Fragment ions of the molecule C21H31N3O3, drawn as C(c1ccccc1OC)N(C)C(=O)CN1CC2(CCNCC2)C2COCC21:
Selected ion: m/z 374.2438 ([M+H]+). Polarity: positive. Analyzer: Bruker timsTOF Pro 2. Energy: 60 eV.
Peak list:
strong (>30%): 91.055 [C7H7+] 108.082 [C7H10N+] 122.097 [C8H12N+] 152.108 [C9H14NO+] 195.150 [C11H19N2O+]
medium (5-30%): 77.039 [C6H5+] 79.055 [C6H7+] 80.050 [C5H6N+] 82.065 [C5H8N+] 88.076 [C4H10NO+] 93.070 [C7H9+] 94.066 [C6H8N+] 96.081 [C6H10N+] 105.071 [C8H9+] 110.097 [C7H12N+] 120.082 [C8H10N+] 121.066 [C8H9O+] 134.097 [C9H12N+] 164.108 [C10H14NO+] 166.123 [C10H16NO+]
